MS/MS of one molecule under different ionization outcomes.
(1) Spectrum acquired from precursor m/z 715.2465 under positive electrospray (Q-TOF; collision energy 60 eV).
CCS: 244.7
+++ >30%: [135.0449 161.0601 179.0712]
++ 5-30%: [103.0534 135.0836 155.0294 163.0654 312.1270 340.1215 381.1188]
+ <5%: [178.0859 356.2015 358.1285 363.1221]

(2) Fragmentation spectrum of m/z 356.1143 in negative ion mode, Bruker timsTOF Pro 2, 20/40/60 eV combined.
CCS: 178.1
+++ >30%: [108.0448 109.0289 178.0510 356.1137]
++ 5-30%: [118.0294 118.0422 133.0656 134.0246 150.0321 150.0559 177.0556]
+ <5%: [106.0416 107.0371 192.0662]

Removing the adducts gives 357.1196 from 715.2465 as [2M+H]+; 357.1216 from 356.1143 as [M-H]-.
{"formula": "C19H19NO6", "fragments": "from the [2M+H]+ precursor, 358.1285 C19H20NO6+; 179.0712 C10H11O3+; 161.0601 C10H9O2+; 135.0449 C8H7O2+; 103.0534 C8H7+", "smiles": "COc1cc(C(=O)O)ccc1CCNC(=O)C1COc2ccccc2O1"}
